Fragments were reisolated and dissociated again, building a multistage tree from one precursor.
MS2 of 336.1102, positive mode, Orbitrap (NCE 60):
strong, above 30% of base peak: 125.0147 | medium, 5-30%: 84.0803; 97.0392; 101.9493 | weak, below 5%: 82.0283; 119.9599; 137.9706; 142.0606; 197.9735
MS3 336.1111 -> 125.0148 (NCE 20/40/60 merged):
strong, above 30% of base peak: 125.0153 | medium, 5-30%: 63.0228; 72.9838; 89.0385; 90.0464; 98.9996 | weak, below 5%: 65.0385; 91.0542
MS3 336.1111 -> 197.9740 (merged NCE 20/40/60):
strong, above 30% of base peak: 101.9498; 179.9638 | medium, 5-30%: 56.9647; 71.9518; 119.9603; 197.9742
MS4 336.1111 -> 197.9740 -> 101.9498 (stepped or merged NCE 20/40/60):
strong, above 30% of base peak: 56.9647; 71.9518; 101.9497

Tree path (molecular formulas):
C16H19ClN3O3+ -(C9H13N3O3)-> C7H6Cl+
So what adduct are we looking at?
[M+H]+
Formula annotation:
C16H18ClN3O3
Can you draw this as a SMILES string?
O=C(NCc1cc(=O)[nH]c(=O)[nH]1)C(CCC)c1ccc(Cl)cc1
